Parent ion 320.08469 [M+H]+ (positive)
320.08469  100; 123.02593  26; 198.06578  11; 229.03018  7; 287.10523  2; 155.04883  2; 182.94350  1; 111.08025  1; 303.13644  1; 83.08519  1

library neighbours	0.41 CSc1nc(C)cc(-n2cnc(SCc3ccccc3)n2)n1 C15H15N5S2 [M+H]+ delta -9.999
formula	C18H13N3OS
fragments	229.03018 C11H7N3OS+, 198.06578 C11H8N3O+, 123.02593 C7H7S+
smiles	O=c1c2ccccc2nc2ccc(SCc3ccccc3)nn12
instrument	Orbitrap ID-X
collision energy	NCE 20%
